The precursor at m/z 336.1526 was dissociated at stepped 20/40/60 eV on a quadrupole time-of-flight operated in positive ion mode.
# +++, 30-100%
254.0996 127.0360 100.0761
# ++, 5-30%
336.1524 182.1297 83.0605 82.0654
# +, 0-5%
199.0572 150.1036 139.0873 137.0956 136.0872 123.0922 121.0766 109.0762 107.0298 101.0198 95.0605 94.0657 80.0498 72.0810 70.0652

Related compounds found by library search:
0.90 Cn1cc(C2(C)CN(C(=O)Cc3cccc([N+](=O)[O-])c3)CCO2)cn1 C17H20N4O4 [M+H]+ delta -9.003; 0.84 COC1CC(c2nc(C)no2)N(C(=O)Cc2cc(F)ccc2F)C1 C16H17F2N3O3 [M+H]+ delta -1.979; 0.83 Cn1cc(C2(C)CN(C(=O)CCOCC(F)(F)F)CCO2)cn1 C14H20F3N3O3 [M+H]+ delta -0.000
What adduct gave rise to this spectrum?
[M+H]+
Formulas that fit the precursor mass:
C10H19F2N9S (+0.3 ppm), C12H22F5N3S (-0.4 ppm), C17H19F2N3O2 (+2.4 ppm), C13H26N3O3PS (+6.2 ppm); 45 CHNOPSFCl formulas within 10 ppm
Formula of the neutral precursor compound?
C17H19F2N3O2
Major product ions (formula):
254.0996 C13H14F2NO2+; 127.0360 C7H5F2+; 100.0761 C5H10NO+
How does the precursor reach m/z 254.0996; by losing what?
C4H6N2
Any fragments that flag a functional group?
100.0761 = methylene-morpholinium
Best-matching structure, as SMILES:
Cn1cc(C2(C)CN(C(=O)Cc3cc(F)ccc3F)CCO2)cn1
